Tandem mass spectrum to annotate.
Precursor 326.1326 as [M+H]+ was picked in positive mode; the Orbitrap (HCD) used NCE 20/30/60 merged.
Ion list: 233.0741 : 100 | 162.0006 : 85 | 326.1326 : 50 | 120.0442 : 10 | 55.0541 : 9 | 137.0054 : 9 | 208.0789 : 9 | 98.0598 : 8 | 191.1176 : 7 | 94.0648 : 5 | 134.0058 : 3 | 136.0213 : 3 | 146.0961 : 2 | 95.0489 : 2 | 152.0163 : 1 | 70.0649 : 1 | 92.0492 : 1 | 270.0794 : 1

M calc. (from [M+H]+): 326.1326 - 1.0073 = 325.1253 Da
The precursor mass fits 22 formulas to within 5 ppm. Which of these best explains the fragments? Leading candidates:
C10H21ClFN7S +0.5 ppm, 82%
C12H18F3N3O4 +1.2 ppm, 83%
C18H19N3OS +1.4 ppm, 100%
C10H15N9O4 +1.9 ppm, 90%
C15H20FN3O2S -2.2 ppm, 100%
Equal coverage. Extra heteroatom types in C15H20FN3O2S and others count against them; C18H19N3OS stands (+1.4 ppm, RDBE 11).
Going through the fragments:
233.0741 C12H13N2OS+, loss of C6H7N
191.1176 C11H15N2O+, loss of C7H5NS
162.0006 C8H4NOS+, loss of C10H16N2
120.0442 C7H6NO+, loss of C11H14N2S
98.0598 C5H8NO+, loss of C13H12N2S
94.0648 C6H8N+, loss of C12H12N2OS
55.0541 C4H7+, loss of C14H13N3OS
Each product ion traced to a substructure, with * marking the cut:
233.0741 *C(=S)Nc1ccc(C(=O)N2CCCC2)cc1
191.1176 *Nc1ccc(C(=O)N2CCCC2)cc1
162.0006 *C(=O)c1ccc(NC(*)=S)cc1
120.0442 *Nc1ccc(C(*)=O)cc1
Hit: N-phenyl-N'-[4-(1-pyrrolidinylcarbonyl)phenyl]thiourea, C18H19N3OS, O=C(c1ccc(NC(=S)Nc2ccccc2)cc1)N1CCCC1
